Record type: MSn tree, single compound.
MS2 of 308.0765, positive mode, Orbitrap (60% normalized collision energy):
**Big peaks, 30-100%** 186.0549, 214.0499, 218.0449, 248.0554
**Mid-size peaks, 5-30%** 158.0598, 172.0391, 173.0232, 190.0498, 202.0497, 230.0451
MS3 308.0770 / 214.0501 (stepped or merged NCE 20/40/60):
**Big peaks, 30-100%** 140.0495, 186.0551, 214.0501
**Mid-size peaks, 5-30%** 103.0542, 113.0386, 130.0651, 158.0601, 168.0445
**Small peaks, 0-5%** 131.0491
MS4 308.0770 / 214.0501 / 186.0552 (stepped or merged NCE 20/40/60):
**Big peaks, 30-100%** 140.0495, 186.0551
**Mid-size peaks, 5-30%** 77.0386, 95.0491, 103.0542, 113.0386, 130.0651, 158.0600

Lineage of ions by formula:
C14H14NO7+, minus C2H6O4 gives C12H8NO3+, minus CO gives C11H8NO2+
1. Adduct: [M+H]+
2. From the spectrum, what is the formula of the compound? C14H13NO7
3. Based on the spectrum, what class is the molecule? Organoheterocyclic compounds > Quinolines and derivatives > Benzoquinolines
4. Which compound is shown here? Narciclasine
5. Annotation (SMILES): O=C1NC2C(=CC(O)C(O)C2O)c2cc3c(c(O)c21)OCO3
6. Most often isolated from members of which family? Amaryllidaceae
